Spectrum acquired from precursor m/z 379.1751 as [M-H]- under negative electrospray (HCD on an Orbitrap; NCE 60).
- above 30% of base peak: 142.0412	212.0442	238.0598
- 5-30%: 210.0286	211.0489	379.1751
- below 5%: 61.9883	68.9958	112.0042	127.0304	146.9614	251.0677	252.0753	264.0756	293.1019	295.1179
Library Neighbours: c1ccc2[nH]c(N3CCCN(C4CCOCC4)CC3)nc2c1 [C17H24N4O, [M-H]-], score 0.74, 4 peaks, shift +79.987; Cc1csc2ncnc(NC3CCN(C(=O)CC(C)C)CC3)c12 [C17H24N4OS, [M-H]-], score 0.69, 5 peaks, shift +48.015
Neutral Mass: 380.1824
Formula: C19H23F3N4O
Groups: tertiary amine; benzene ring; piperidine; pyrimidine; trifluoromethyl
Smiles: FC(F)(F)c1nc(NC2CCN(CC3CCCO3)CC2)c2ccccc2n1
